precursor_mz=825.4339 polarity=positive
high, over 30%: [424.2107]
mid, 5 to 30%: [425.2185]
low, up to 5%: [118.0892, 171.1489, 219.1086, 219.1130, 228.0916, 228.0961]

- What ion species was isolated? [2M+Na]+
- Which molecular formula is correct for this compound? C21H28FN5O2
- Calc. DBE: 10
- What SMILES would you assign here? Cn1ccnc1C(NC(=O)NCCCN1CCCCCC1=O)c1cccc(F)c1
- Compound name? 3-[(3-fluorophenyl)(1-methyl-1H-imidazol-2-yl)methyl]-1-[3-(2-oxoazepan-1-yl)propyl]urea
- MS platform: Bruker timsTOF Pro 2
- Which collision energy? 40 eV
- CCS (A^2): 281.7
